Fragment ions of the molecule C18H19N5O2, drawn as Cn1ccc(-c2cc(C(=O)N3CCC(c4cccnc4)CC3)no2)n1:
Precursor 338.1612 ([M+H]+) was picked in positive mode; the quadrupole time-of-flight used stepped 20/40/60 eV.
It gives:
# m/z	RA	annotation
92.0507	13	C6H6N+
109.0408	9	C5H5N2O+
117.0585	10	C8H7N+
118.0659	7	C8H8N+
120.0818	10	C8H10N+
130.0662	23	C9H8N+
131.0736	17	C9H9N+
132.0815	14	C9H10N+
144.0818	10	C10H10N+
146.0972	21	C10H12N+
189.1030	52	C11H13N2O+
338.1626	100	C18H20N5O2+
